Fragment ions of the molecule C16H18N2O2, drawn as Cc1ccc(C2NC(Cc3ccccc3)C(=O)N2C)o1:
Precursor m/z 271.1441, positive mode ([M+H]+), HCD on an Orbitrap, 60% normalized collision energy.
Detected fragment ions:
strong (>30%): 120.0804 [C8H10N+] 124.0753 [C7H10NO+]
medium (5-30%): 42.0337 [C2H4N+] 83.0488 [C5H7O+] 103.0539 [C8H7+]
weak (<5%): 93.0695 [C7H9+]
